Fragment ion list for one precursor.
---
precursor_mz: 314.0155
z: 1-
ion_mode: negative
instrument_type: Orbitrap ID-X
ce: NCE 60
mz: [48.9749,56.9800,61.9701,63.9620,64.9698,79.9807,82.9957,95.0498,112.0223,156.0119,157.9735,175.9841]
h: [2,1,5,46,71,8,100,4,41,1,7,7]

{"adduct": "[M-H]-", "formula": "C12H13NO5S2", "smiles": "c1(C(=O)O)c(C)oc(C)c1S(=O)(=O)NCc1ccsc1"}
